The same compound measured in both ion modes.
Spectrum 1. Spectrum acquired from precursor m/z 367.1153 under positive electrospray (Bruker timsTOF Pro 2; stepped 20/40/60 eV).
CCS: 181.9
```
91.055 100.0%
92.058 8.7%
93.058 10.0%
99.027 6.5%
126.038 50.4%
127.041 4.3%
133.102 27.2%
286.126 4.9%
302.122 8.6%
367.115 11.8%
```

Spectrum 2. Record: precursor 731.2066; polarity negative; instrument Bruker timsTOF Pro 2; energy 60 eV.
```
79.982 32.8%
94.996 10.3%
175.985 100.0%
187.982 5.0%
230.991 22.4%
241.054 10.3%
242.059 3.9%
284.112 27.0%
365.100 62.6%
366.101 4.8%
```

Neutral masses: 366.1080 from 367.1153 as [M+H]+, 366.1069 from 731.2066 as [2M-H]-.
{"formula": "C17H22N2O3S2", "fragments": "from the [M+H]+ precursor, 133.102 C10H13+; 126.038 C6H8NS+; 99.027 C5H7S+; 93.058 C6H7N+; 91.055 C7H7+", "smiles": "CCCC(C(=O)NCCc1ccc(S(N)(=O)=O)s1)c1ccccc1"}
